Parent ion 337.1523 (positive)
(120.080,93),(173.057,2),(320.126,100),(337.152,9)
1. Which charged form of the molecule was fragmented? [M+H]+
2. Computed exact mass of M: 336.1449
3. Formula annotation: C18H19F3N2O
4. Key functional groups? amide; primary amine; benzene ring; trifluoromethyl
5. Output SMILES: NC(CNC(=O)CC(c1ccccc1)C(F)(F)F)c1ccccc1
6. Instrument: Orbitrap ID-X
7. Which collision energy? 15% (normalized)
